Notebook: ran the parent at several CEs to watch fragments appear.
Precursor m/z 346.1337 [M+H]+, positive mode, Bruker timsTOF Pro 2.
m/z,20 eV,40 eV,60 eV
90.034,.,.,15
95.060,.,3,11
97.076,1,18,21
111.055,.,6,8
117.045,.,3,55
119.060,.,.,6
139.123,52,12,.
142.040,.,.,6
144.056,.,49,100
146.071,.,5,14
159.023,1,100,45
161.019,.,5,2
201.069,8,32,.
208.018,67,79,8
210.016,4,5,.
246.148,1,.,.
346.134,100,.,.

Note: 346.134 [C16H20N5O2S+] is the top peak at low CE, replaced by 144.056 [C8H6N3+] once the energy is high.
- Fragment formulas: 208.018 C8H6N3O2S+, 201.069 C8H13N2O2S+, 159.023 C5H7N2O2S+, 146.071 C8H8N3+, 144.056 C8H6N3+, 139.123 C8H15N2+, 97.076 C5H9N2+, 95.060 C5H7N2+
- what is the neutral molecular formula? C16H19N5O2S
- Which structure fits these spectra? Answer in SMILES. Cc1nn(C(C)C)c(C)c1S(=O)(=O)Nc1ccnc2cccnc12
